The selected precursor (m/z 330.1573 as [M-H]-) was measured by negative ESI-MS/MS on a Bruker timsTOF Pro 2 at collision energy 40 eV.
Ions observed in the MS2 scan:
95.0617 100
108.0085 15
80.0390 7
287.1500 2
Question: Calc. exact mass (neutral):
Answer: 331.1644
Question: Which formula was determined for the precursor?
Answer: C16H20N5O3-
Question: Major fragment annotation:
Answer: 108.0085 C5H2NO2-, 95.0617 C5H7N2-, 80.0390 C4H4N2-
Question: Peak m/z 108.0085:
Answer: C5H2NO2-
Question: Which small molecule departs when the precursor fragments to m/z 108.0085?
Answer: C11H18N4O
Question: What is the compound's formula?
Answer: C16H21N5O3
Question: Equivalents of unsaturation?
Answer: 9
Question: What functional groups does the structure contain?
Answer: amide, piperidine, imidazole, pyrimidine
Question: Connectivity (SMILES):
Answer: CCc1nccn1C1CCCN(C(=O)Cn2ccc(=O)[nH]c2=O)C1
